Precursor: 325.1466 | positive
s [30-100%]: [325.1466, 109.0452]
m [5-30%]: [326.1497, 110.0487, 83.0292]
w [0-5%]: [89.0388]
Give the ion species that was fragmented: [M+H]+. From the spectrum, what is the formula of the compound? C18H17FN4O. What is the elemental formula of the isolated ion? C18H18FN4O+. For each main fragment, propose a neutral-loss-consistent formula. 109.0452 C7H6F+. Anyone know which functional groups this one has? benzene ring; pyridine; pyrimidine; aryl fluoride. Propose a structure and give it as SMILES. CCc1cc(=O)[nH]c(-c2ccc(NCc3ccc(F)cc3)nc2)n1. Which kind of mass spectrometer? Bruker timsTOF Pro 2. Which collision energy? stepped 20/40/60 eV. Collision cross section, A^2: 181.5.
